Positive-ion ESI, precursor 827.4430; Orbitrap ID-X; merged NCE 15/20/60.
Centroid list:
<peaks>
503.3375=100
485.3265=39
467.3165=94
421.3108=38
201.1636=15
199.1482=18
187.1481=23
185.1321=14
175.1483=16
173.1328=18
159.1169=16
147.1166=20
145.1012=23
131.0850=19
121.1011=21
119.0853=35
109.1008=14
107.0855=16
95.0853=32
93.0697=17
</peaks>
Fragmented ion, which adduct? [M+H]+
What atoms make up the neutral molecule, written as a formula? C42H66O16
Give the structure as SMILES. CC1CCC2(C(=O)OC3OC(COC4OC(CO)C(O)C(O)C4O)C(O)C(O)C3O)CCC3(C)C(=CCC4C5(C)CCC(O)C(C)(C(=O)O)C5CCC43C)C2C1(C)O
